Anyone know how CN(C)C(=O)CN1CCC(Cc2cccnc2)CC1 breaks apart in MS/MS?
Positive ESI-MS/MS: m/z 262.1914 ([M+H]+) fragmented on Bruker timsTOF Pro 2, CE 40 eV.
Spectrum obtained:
strong (>30%): 146.0968 [C10H12N+] 189.1395 [C12H17N2+]
medium (5-30%): 70.0651 [C4H8N+] 92.0500 [C6H6N+] 96.0809 [C6H10N+] 117.0577 [C8H7N+] 118.0655 [C8H8N+] 131.0730 [C9H9N+]
